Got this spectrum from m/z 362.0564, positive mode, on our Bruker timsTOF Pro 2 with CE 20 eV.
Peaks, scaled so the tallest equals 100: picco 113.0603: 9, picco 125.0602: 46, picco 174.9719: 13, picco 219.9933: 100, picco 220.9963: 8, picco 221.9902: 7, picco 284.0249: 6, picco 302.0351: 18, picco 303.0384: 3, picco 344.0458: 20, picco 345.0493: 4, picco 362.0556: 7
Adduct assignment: [M+H]+. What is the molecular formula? C15H17Cl2NO5. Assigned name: 2-{4-[2-(2,4-dichlorophenoxy)acetamido]oxan-4-yl}acetic acid. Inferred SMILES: O=C(O)CC1(NC(=O)COc2ccc(Cl)cc2Cl)CCOCC1.
